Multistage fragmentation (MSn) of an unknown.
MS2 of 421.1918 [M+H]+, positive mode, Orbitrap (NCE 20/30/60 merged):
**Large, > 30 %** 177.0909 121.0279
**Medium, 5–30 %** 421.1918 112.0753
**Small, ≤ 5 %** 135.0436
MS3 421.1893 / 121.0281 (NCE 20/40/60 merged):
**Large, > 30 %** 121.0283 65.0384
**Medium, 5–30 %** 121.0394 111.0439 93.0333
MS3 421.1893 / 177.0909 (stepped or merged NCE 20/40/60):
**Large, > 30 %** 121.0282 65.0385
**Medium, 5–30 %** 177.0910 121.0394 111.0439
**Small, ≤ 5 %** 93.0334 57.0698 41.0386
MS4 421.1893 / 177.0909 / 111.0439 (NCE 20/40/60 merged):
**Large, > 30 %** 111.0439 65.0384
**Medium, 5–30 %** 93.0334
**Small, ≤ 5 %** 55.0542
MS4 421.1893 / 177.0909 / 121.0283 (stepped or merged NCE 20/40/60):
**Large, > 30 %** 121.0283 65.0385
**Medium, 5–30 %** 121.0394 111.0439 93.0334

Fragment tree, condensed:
C20H29N4O4S+, minus C13H24N4O2S gives C7H5O2+
C20H29N4O4S+, minus C9H16N4O2S gives C11H13O2+, minus C4H8 gives C7H5O2+
- what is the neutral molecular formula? C20H28N4O4S
- Report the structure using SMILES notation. CCCCOc1ccc(C(=O)N2CCCN(S(=O)(=O)c3cn(C)cn3)CC2)cc1
